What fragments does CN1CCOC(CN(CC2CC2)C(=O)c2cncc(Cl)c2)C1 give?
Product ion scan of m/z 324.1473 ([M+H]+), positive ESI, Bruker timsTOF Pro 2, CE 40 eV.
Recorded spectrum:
# MAJOR (> 30 %)
112.076 / 114.092 / 139.991
# MODERATE (5–30 %)
70.066 / 84.081 / 86.097 / 88.076 / 96.081 / 100.076 / 111.996 / 270.101
# MINOR (≤ 5 %)
72.081 / 142.006 / 153.023 / 168.139 / 184.018 / 196.052
